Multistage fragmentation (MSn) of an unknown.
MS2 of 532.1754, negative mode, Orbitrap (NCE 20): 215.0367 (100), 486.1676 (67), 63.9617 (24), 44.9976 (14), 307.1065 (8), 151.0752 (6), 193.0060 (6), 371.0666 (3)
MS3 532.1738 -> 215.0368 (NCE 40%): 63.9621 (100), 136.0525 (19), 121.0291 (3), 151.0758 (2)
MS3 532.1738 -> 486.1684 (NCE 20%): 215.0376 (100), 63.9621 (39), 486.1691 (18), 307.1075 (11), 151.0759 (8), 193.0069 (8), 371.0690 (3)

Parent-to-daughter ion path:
C25H30N3O8S- -(CH2O2)-> C24H28N3O6S-
ADDUCT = [M+HCOO]-
FORMULA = C24H29N3O6S
SMILES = COc1cc(CS(=O)(=O)c2nc3ccccc3n2CC(=O)N2CC(C)OC(C)C2)cc(OC)c1
